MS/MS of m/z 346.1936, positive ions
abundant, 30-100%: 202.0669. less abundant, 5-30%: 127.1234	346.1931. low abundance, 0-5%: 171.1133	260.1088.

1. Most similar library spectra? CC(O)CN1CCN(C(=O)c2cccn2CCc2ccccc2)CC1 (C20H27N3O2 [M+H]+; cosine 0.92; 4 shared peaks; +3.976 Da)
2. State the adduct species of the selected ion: [M+H]+
3. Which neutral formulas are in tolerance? C16H25F2N3O3 (-0.2 ppm), C19H24FN3O2 (+3.1 ppm), C14H22F3N7 (-7.4 ppm); 39 CHNOPSFCl formulas within 10 ppm
4. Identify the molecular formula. C19H24FN3O2
5. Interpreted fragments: 202.0669 C12H9FNO+; 171.1133 C8H15N2O2+; 127.1234 C7H15N2+
6. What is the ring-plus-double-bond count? 9
7. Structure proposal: CC(O)CN1CCN(C(=O)c2ccc(-c3ccc(F)cc3)n2C)CC1
8. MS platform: Bruker timsTOF Pro 2
9. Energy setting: 20 eV
10. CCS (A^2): 192.2
